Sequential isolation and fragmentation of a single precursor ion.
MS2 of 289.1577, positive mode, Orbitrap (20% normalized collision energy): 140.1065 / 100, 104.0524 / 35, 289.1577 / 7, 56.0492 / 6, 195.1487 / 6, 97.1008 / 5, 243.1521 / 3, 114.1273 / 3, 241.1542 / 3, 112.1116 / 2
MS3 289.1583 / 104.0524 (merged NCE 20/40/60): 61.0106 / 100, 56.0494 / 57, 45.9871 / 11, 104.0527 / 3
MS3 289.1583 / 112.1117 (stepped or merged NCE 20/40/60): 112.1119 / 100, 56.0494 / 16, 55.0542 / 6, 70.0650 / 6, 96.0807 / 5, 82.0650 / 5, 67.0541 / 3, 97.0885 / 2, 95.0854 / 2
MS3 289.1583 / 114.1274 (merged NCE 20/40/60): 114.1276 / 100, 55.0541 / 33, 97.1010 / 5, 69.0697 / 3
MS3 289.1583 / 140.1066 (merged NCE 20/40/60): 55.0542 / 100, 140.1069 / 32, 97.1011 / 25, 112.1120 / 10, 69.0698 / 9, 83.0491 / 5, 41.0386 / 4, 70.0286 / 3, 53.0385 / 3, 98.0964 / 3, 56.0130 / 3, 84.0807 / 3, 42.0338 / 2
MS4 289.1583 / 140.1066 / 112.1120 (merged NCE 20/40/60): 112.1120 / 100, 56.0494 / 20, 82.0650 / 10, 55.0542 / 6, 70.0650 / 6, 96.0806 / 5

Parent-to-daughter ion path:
C13H25N2O3S+, minus C9H15NO3 gives C4H10NS+
C13H25N2O3S+, minus C6H11NO3S gives C7H14N+
C13H25N2O3S+, minus C6H9NO3S gives C7H16N+
C13H25N2O3S+, minus C5H11NO2S gives C8H14NO+, minus CO gives C7H14N+
Adduct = [M+H]+
Formula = C13H24N2O3S
Class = Organic acids and derivatives > Carboxylic acids and derivatives
Smiles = CSCCC(NC(=O)N1CC(C)CC(C)C1)C(=O)O
